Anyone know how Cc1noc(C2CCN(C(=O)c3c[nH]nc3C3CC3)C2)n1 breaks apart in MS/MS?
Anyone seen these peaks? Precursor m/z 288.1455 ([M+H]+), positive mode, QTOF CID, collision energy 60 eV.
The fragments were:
80.0498(1.00)[C5H6N+] 107.0607(0.28)[C6H7N2+] 135.0558(0.10)[C7H7N2O+] 90.0348(0.07)[C6H4N+] 125.0714(0.04)[C6H9N2O+]
92.0371(0.04)[C5H4N2+] 108.0447(0.04)[C6H6NO+] 78.0334(0.03)[C5H4N+] 154.0991(0.03)[C7H12N3O+] 77.0389(0.02)
